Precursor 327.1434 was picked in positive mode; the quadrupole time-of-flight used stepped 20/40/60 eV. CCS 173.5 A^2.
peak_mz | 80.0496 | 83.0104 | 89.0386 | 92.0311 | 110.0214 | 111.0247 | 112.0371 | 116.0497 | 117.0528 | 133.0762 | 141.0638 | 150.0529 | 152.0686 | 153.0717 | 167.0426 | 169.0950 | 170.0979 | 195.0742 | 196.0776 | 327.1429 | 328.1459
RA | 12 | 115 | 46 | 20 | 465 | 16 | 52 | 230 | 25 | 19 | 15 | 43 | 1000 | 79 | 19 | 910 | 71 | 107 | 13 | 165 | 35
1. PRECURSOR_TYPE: [M+H]+
2. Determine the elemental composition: C15H17F3N4O
3. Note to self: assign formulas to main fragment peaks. 169.0950 C6H12F3N2+; 152.0686 C6H9F3N+; 116.0497 C8H6N+; 110.0214 C3H3F3N+; 83.0104 C2H2F3+
4. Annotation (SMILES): N#Cc1cccc(CNC(=O)NC2CCN(CC(F)(F)F)C2)c1
